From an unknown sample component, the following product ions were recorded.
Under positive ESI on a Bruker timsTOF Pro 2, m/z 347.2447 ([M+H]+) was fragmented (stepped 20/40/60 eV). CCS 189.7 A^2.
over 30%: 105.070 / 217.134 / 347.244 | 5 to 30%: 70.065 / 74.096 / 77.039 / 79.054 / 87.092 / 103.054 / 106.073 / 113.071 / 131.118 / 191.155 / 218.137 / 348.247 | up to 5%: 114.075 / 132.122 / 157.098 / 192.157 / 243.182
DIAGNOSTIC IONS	77.039 = phenyl; 70.065 = pyrrolinium (proline/pyrrolidine immonium)
FORMULA	C19H30N4O2
GROUPS	amide; tertiary amine; urea; benzene ring; pyrrolidine
NAME	N,N-diethyl-2-({[1-(1-phenylethyl)pyrrolidin-3-yl]carbamoyl}amino)acetamide
SMILES	CCN(CC)C(=O)CNC(=O)NC1CCN(C(C)c2ccccc2)C1
